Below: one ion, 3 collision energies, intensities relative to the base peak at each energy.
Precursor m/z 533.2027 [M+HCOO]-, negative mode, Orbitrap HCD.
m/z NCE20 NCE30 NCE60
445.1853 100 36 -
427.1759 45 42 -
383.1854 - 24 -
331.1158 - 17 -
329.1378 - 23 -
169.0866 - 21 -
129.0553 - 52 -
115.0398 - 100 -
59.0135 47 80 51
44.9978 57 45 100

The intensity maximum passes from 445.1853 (C24H29O8-) at low energy to 44.9978 (CHO2-) at high energy.
Fragment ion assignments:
445.1853 C24H29O8-, 427.1759 C24H27O7-, 383.1854 C23H27O5-, 329.1378 C19H21O5-, 169.0866 C9H13O3-, 129.0553 C6H9O3-, 115.0398 C5H7O3-, 59.0135 C2H3O2-
From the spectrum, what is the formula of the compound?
C26H32O9
Pathway, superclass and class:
Terpenoids; Triterpenoids; Limonoids
SMILES:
CC1(C)OC(=O)CC(O)C2(C)C1CC(=O)C1(C)C2C(O)CC2(C)C(c3ccoc3)OC(=O)C3OC321
